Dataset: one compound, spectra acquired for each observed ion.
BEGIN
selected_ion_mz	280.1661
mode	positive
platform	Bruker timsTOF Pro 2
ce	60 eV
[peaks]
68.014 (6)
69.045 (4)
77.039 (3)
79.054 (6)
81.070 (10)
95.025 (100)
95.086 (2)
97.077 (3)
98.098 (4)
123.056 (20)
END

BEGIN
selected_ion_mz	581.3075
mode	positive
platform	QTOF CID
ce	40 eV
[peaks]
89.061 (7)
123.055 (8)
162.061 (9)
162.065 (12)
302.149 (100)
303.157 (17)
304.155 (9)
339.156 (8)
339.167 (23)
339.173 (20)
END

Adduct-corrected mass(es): 279.1588 from 280.1661 as [M+H]+, 279.1591 from 581.3075 as [2M+Na]+.
Suggest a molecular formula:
C14H21N3O3
Peak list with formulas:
from the [M+H]+ precursor, 123.056 C6H7N2O+; 95.025 C4H3N2O+; 81.070 C6H9+; 79.054 C6H7+; 68.014 C3H2NO+
What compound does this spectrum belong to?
2-[1-(1-ethyl-1H-pyrazole-4-amido)cyclohexyl]acetic acid
Structure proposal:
CCn1cc(C(=O)NC2(CC(=O)O)CCCCC2)cn1
